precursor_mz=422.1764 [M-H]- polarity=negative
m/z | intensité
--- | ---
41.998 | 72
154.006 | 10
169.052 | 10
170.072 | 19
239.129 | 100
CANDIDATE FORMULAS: C19H34ClNO5S (-2.2 ppm), C16H28F2N5O4P (-2.4 ppm), C23H26ClN5O (+2.6 ppm); 63 CHNOPSFCl formulas within 5 ppm
FORMULA: C23H26ClN5O
FRAGMENTS: 239.129 C14H15N4-, 170.072 C10H8N3-, 41.998 CNO-
CLASS: Organoheterocyclic compounds / Piperidines
SMILES: O=C(c1ccccc1Cl)N1CCC2(CC1)Nc1cccnc1N=C2NC1CCCC1
NAME: 1-(2-CHLOROBENZOYL)-N-CYCLOPENTYL-1'H-SPIRO[PIPERIDINE-4,2'-PYRIDO[2,3-B]PYRAZIN]-3'-AMINE
INSTRUMENT: Orbitrap ID-X
COLLISION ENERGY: NCE 60%
